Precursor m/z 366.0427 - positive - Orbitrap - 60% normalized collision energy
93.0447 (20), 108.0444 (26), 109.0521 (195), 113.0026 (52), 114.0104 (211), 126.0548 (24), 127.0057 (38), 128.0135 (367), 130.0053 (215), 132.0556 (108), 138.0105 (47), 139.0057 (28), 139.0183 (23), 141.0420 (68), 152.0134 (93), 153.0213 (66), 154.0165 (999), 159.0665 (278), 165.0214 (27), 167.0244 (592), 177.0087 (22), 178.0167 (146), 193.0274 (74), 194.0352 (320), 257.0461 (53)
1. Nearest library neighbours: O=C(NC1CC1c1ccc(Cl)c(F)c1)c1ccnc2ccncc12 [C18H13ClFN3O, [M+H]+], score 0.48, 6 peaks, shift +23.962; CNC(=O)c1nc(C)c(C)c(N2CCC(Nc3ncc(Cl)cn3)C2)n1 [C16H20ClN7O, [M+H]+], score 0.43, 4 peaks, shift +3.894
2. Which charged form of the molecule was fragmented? [M+H]+
3. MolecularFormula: C14H12ClN5O3S
4. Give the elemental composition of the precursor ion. C14H13ClN5O3S+
5. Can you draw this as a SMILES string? COc1cncc(S(=O)(=O)Nc2ccn(-c3ncccc3Cl)n2)c1
